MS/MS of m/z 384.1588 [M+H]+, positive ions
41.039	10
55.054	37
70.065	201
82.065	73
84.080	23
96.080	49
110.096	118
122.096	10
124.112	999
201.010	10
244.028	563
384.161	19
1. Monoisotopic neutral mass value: 383.1515
2. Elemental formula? C17H25N3O5S
3. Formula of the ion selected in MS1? C17H26N3O5S+
4. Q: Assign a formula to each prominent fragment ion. 244.028 C9H10NO5S+, 124.112 C8H14N+, 110.096 C7H12N+, 96.080 C6H10N+, 82.065 C5H8N+, 70.065 C4H8N+, 55.054 C4H7+
5. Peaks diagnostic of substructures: 70.065 = pyrrolinium (proline/pyrrolidine immonium)
6. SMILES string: C(C=C)N1CCCC1CNC(=O)c1cc(S(N)(=O)=O)cc(OC)c1OC
7. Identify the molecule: Veralipride
8. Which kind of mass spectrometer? Orbitrap ID-X
9. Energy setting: NCE 45
